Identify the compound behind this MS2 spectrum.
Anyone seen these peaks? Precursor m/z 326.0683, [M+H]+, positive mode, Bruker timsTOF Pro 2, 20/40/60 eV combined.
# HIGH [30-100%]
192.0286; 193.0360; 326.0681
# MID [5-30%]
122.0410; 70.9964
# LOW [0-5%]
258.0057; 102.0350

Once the [M+H]+ adduct is accounted for, M = 326.0683 - 1.0073 = 325.0610 Da.
Of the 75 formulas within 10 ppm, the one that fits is C15H16FNO2S2 (+1.2 ppm, RDBE 8).
Can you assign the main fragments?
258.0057 C10H9FNO2S2+, loss of C5H8
192.0286 C10H7FNS+, loss of C5H10O2S
Q: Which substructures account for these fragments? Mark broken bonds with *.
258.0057 *S(=O)(=O)Cc1csc(-c2ccccc2F)n1
192.0286 *Cc1csc(-c2ccccc2F)n1
So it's O=S(=O)(Cc1csc(-c2ccccc2F)n1)C1CCCC1, which fits C15H16FNO2S2.
